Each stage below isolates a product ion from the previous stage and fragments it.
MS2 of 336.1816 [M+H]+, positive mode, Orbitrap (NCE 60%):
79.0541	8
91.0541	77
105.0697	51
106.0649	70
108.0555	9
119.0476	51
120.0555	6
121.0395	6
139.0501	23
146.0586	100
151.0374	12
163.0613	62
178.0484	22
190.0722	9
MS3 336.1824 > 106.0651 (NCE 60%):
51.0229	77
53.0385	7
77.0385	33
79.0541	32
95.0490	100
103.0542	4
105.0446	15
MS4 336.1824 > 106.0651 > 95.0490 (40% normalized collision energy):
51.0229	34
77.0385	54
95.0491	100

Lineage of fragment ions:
C19H22N5O+ -(C12H14N4O)-> C7H8N+
Question: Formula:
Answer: C19H21N5O
Question: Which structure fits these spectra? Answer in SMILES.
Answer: CC(C)(C)C(NC(=O)c1ccnc(-n2cncn2)c1)c1ccccc1
